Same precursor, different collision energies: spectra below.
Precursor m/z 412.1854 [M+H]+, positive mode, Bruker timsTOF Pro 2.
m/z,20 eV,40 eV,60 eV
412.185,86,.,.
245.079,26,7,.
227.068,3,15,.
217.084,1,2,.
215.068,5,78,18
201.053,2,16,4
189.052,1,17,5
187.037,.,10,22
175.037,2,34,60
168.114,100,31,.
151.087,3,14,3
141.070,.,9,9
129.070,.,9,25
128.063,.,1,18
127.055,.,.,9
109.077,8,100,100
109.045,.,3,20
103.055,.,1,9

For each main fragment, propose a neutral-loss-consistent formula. 245.079 C12H12F3O2+; 227.068 C12H10F3O+; 215.068 C11H10F3O+; 201.053 C10H8F3O+; 189.052 C9H8F3O+; 187.037 C9H6F3O+; 175.037 C8H6F3O+; 168.114 C8H14N3O+
Neutral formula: C20H24F3N3O3
Annotated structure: Cc1nn(C)cc1CCC(=O)NC1(c2cccc(OC(F)(F)F)c2)CCOCC1
